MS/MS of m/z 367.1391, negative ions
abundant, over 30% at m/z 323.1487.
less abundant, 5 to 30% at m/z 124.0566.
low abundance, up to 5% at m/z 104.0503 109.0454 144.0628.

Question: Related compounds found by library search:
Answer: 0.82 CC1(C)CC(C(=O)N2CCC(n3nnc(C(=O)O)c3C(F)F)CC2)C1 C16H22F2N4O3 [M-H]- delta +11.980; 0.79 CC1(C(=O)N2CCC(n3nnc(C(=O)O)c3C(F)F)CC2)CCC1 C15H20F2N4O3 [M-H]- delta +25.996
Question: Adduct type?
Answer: [M-H]-
Question: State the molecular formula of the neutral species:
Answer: C17H19F3N4O2
Question: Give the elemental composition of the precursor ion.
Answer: C17H18F3N4O2-
Question: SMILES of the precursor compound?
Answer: O=C(O)c1nnn(C2CCN(CCc3cccc(F)c3)CC2)c1C(F)F
Question: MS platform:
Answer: Bruker timsTOF Pro 2
Question: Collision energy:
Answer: 20/40/60 eV combined
Question: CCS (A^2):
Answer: 209.3
